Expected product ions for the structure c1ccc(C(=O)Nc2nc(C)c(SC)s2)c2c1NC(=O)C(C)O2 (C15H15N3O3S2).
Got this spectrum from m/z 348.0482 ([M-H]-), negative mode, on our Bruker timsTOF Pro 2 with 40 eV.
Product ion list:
+++ over 30%: 143.9821. ++ 5 to 30%: 142.9748, 170.9688, 230.0582, 288.9990, 290.0129, 305.0308, 333.0260. + up to 5%: 118.0297, 159.0051, 161.0479.
CCS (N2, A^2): 184.5
